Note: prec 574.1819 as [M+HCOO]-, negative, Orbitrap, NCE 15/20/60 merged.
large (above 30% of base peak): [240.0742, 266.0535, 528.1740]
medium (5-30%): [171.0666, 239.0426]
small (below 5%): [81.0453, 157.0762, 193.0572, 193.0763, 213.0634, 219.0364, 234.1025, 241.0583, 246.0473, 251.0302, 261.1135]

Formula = C28H22F3N7O
Fragments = 528.1740 C28H21F3N7O-; 261.1135 C16H13N4-
Class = Anilides
Smiles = Cc1cn(-c2cc(NC(=O)c3ccc(C)c(Nc4nccc(-c5cccnc5)n4)c3)cc(C(F)(F)F)c2)cn1
Name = Nilotinib
